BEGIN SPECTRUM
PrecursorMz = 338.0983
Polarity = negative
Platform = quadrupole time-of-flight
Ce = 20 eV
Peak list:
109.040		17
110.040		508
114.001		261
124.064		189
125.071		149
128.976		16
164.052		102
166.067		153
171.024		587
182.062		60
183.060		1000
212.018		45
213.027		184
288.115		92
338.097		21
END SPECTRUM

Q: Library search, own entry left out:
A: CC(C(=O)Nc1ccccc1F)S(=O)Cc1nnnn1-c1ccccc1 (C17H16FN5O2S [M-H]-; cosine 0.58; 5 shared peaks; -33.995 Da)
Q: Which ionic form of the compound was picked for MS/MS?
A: [M-H]-
Q: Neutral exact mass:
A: 339.1053
Q: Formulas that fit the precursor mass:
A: C13H12F3N7O (+0.1 ppm), C15H18FN3O3S (+0.8 ppm), C17H19ClFNO3 (+5.4 ppm), C13H15F2N7S (-6.5 ppm), C17H16F3NO3 (-7.8 ppm); 73 CHNOPSFCl formulas within 10 ppm
Q: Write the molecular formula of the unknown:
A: C15H18FN3O3S
Q: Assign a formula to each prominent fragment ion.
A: 213.027 C9H8FNO2S-; 183.060 C8H11N2OS-; 166.067 C9H9FNO-; 164.052 C9H7FNO-; 125.071 C6H9N2O-; 124.064 C6H8N2O-; 114.001 C4H4NOS-; 110.040 C6H5FN-
Q: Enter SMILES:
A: C(C)(C)c1noc(CS(=O)C(C)C(=O)Nc2cccc(F)c2)n1
Q: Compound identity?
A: N-(3-fluorophenyl)-2-{[3-(propan-2-yl)-1,2,4-oxadiazol-5-yl]methanesulfinyl}propanamide
